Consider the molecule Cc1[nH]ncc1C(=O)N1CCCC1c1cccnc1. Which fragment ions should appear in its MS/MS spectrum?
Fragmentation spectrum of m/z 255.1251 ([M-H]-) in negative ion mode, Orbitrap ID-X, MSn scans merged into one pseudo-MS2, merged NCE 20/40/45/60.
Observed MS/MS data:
> 255.1252  100
> 147.0924  14
> 145.0769  22
> 143.0613  11
> 109.0407  48
> 104.0506  4
> 93.0095  5
> 81.0452  9
> 68.0142  7
> 65.0144  2
> 50.0035  14
